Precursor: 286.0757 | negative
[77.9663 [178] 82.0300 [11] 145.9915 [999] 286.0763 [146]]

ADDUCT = [M-H]-
FORMULA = C12H17NO5S
FRAGMENTS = 145.9915 C4H4NO3S-, 77.9663 NO2S-
RDBE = 5
SMILES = O=C(O)C1CCCCC1CNS(=O)(=O)c1ccco1
INSTRUMENT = Bruker timsTOF Pro 2
COLLISION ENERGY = stepped 20/40/60 eV
CCS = 162.4
